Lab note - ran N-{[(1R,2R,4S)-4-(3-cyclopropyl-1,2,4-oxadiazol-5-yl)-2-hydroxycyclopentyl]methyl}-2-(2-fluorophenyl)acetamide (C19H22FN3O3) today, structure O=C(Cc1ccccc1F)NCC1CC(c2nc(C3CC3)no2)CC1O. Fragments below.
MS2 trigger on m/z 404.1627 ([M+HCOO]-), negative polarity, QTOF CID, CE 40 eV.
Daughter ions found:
| Peak | mass | Abund |
| --- | --- | --- |
| 1 | 107.062 | 6 |
| 2 | 109.045 | 26 |
| 3 | 132.044 | 100 |
| 4 | 338.145 | 5 |
| 5 | 338.149 | 29 |
| 6 | 338.154 | 8 |
| 7 | 338.163 | 6 |
| 8 | 358.160 | 4 |
Ion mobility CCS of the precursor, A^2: 202.9
